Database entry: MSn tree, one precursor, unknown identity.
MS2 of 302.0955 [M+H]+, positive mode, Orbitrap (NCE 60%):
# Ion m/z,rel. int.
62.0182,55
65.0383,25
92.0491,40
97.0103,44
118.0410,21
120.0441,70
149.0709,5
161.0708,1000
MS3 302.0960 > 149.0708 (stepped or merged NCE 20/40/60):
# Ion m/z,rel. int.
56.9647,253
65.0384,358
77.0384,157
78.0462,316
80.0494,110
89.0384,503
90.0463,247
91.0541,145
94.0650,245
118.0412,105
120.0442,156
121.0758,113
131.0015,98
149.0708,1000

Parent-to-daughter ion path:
C15H16N3O2S+ -(C7H7NOS)-> C8H9N2O+
Question: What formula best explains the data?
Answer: C15H15N3O2S
Question: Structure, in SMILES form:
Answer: Cn1nc(CNC(=O)Cc2cccs2)cc1-c1ccco1
